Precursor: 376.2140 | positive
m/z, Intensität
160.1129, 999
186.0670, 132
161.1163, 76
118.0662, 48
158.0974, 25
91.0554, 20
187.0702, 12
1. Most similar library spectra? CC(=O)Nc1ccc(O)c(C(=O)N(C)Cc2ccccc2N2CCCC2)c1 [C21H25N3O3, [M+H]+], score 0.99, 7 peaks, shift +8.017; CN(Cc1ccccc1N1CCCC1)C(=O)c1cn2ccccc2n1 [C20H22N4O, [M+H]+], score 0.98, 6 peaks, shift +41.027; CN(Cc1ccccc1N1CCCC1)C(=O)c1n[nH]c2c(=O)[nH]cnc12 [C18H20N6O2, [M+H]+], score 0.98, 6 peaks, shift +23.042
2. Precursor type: [M+H]+
3. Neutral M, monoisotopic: 375.2059
4. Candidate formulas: C15H31F2NO7 (-0.4 ppm), C22H25N5O (+2.2 ppm), C19H31F2NO2S (+6.3 ppm), C19H29N5OS (-6.8 ppm), C16H29F4NO4 (+9.2 ppm); 43 CHNOPSFCl formulas within 10 ppm
5. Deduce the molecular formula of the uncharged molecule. C22H25N5O
6. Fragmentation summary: 186.0670 C10H8N3O+, 160.1129 C11H14N+, 118.0662 C8H8N+
7. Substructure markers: 91.0554 = benzyl/tropylium
8. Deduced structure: Cc1c(C(=O)N(C)Cc2ccccc2N2CCCC2)cnn1-c1ccccn1
9. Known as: N,5-dimethyl-1-(pyridin-2-yl)-N-{[2-(pyrrolidin-1-yl)phenyl]methyl}-1H-pyrazole-4-carboxamide
10. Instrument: Bruker timsTOF Pro 2
11. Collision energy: 40 eV
12. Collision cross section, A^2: 193.5
